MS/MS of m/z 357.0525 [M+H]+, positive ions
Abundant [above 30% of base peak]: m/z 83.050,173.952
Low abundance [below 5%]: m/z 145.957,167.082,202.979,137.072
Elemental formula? C14H14Cl2N4O3. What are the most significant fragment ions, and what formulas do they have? 173.952 C6H2Cl2NO+, 145.957 C5H2Cl2N+, 83.050 C5H7O+. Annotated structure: Cc1noc(C2OCCC2CNC(=O)c2c(Cl)cncc2Cl)n1. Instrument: Bruker timsTOF Pro 2. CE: 40 eV. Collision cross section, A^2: 175.1.
